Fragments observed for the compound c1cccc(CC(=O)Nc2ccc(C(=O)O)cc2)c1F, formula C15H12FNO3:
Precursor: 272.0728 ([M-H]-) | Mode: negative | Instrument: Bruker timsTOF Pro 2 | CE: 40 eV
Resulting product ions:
92.0514=25; 109.0467=100; 118.0304=66; 131.0379=7; 132.0453=23; 135.0257=5; 136.0394=2; 166.0662=31; 207.0692=8; 208.0775=28
